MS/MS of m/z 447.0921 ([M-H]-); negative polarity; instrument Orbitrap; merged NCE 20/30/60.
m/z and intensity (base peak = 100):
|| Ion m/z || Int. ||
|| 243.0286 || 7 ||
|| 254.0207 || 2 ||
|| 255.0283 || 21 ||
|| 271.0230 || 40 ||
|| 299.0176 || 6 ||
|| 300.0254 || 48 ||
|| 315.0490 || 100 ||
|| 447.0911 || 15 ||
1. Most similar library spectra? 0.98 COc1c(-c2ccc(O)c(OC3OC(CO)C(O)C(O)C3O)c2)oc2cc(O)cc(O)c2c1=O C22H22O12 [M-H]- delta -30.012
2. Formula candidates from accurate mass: C23H14F2N4O4 (+2.4 ppm), C21H20O11 (-2.6 ppm), C20H27Cl2FN2S2 (+3.8 ppm); 174 CHNOPSFCl formulas within 5 ppm
3. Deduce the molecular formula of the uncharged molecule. C21H20O11
4. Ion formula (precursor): C21H19O11-
5. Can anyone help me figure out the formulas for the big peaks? 315.0490 C16H11O7-; 300.0254 C15H8O7-; 271.0230 C14H7O6-
6. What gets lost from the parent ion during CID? C5H8O4 (an anhydropentose) to 315.0490
7. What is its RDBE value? 12
8. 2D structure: COc1c(-c2ccc(O)c(OC3OCC(O)C(O)C3O)c2)oc2cc(O)cc(O)c2c1=O
9. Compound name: Quercetin 3-methyl ether 3'-xyloside
